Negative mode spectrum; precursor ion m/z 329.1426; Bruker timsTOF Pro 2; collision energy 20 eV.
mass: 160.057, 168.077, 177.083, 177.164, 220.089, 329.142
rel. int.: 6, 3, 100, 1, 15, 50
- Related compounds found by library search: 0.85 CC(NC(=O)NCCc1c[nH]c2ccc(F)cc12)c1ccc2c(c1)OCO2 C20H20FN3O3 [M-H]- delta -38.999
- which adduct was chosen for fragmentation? [M-H]-
- Uncharged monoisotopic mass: 330.1492
- Formula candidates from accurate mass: C18H23N2O2P (+0.5 ppm), C14H20F2N4O3 (-1.4 ppm), C11H27ClN4O3S (+1.9 ppm), C17H19FN4O2 (+2.0 ppm), C15H27N2O2PS (-9.7 ppm); 50 CHNOPSFCl formulas within 10 ppm
- Neutral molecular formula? C17H19FN4O2
- Which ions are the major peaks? 220.089 C11H11FN3O-; 177.083 C10H10FN2-; 168.077 C7H10N3O2-; 160.057 C10H7FN-
- Output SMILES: Cc1noc(C)c1CNC(=O)NCCc1c[nH]c2cc(F)ccc12
